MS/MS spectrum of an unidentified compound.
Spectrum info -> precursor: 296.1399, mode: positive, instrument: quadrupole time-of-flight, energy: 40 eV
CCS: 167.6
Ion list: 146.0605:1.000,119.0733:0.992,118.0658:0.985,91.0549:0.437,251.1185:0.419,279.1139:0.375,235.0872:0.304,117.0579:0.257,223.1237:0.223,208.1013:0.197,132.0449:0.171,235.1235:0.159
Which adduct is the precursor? [M+H]+
Molecular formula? C17H17N3O2
Can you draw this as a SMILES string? Cc1ccc(C(N)=O)cc1NC(=O)c1ccnc(C2CC2)c1
Library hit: N-(5-carbamoyl-2-methylphenyl)-2-cyclopropylpyridine-4-carboxamide
